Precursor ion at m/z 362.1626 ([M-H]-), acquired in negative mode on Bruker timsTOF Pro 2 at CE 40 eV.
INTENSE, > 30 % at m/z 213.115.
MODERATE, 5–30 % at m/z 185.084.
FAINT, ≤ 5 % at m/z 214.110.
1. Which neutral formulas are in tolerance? C20H21N5O2 (+1.0 ppm), C20H29NOS2 (+2.3 ppm), C10H28ClFN7O2P (-4.4 ppm), C19H25NO6 (+4.7 ppm), C10H24F3N7O2S (+9.5 ppm); 56 CHNOPSFCl formulas within 10 ppm
2. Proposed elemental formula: C20H21N5O2
3. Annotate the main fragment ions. 213.115 C12H13N4-; 185.084 C10H9N4-
4. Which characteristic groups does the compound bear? methoxy, urea, benzene ring, pyrrolidine
5. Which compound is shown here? N-(4-methoxyphenyl)-2-(3-phenyl-1H-1,2,4-triazol-5-yl)pyrrolidine-1-carboxamide
6. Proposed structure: COc1ccc(NC(=O)N2CCCC2c2nc(-c3ccccc3)n[nH]2)cc1
